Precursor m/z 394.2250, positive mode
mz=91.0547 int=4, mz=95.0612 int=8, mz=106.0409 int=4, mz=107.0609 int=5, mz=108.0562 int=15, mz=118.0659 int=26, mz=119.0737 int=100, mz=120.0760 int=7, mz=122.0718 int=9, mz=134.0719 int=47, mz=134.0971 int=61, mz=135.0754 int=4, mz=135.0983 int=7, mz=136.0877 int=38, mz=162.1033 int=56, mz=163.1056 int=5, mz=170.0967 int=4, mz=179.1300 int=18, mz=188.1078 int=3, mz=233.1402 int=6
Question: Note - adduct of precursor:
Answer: [M+H]+
Question: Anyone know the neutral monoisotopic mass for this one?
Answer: 393.2165
Question: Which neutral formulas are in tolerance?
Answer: C22H27N5O2 (+3.2 ppm), C14H32ClN9S (-3.2 ppm), C20H37Cl2NO2 (-6.1 ppm), C21H31NO6 (+6.6 ppm); 46 CHNOPSFCl formulas within 10 ppm
Question: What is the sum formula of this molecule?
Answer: C22H27N5O2
Question: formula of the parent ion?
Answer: C22H28N5O2+
Question: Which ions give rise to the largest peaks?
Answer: 162.1033 C9H12N3+, 136.0877 C7H10N3+, 134.0971 C9H12N+, 134.0719 C7H8N3+, 119.0737 C8H9N+
Question: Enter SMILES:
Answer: CCc1ccccc1N1CC(C(=O)N2CCCN(c3cccnn3)CC2)CC1=O
Question: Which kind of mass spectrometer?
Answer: Bruker timsTOF Pro 2
Question: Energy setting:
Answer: 60 eV
Question: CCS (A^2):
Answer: 187.1
